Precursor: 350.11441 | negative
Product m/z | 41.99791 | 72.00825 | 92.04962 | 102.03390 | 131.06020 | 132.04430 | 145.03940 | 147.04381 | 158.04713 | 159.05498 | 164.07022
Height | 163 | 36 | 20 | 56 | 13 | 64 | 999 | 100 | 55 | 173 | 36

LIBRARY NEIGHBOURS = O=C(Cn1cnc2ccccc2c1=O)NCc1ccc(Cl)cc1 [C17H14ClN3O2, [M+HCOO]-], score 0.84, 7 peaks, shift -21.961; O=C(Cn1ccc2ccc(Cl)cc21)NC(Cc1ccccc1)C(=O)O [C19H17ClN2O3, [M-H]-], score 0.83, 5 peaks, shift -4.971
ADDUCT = [M-H]-
NEUTRAL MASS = 351.1219
CANDIDATE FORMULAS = C19H17N3O4 (-0.6 ppm), C9H23F2N5O3S2 (+1.8 ppm), C19H23ClFNS (-2.0 ppm), C14H26ClN3OS2 (+3.1 ppm), C12H14FN9O3 (+3.8 ppm); 36 CHNOPSFCl formulas within 5 ppm
FORMULA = C19H17N3O4
FRAGMENTS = 41.99791 CNO-
DIAGNOSTIC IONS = 41.99791 = cyanate
CLASS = Carboxylic acids and derivatives / Amino acids, peptides, and analogues
SMILES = O=C(Cn1cnc2ccccc2c1=O)NC(Cc1ccccc1)C(=O)O
INSTRUMENT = Orbitrap ID-X
COLLISION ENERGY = NCE 60%
